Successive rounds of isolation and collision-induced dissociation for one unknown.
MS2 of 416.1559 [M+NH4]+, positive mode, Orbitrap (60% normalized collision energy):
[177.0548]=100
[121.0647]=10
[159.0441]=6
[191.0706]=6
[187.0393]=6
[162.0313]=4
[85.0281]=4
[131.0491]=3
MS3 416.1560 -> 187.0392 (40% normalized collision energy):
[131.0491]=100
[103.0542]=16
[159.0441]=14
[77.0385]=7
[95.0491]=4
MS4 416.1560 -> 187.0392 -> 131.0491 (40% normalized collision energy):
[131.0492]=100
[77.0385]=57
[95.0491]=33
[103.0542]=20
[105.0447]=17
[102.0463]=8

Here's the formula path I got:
C18H26NO10+ -(C7H19NO7)-> C11H7O3+ -(C2O2)-> C9H7O+
FORMULA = C18H22O10
SMILES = COc1cc2occc2c(OC2OC(CO)C(O)C(O)C2O)c1CCC(=O)O
